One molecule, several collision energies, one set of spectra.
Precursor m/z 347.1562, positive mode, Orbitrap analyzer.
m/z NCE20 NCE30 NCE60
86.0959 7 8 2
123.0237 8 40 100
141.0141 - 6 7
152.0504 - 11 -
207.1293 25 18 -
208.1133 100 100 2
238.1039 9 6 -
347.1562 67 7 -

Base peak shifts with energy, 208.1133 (C12H15FNO+) first, then 123.0237 (C7H4FO+) at the top of the ramp.
{"adduct": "[M+H]+", "fragments": "208.1133 C12H15FNO+, 207.1293 C12H16FN2+, 152.0504 C8H7FNO+, 123.0237 C7H4FO+", "formula": "C19H20F2N2O2", "smiles": "CC(C)(CNC(=O)c1ccccc1F)CNC(=O)c1ccccc1F"}
